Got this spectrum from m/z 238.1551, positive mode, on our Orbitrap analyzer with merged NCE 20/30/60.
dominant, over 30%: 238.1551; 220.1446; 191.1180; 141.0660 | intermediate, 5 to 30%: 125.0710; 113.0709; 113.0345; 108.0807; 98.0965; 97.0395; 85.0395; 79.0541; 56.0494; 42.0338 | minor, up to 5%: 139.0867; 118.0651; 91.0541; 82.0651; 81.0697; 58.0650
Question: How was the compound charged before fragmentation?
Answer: [M+H]+
Question: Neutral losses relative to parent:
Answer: H2O (water) to 220.1446
Question: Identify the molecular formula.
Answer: C12H19N3O2
Question: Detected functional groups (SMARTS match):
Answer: alcohol; secondary amine; piperidine; pyrazole
Question: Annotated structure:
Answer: CCn1cc2c(n1)C(O)CC1(CCNCC1)O2
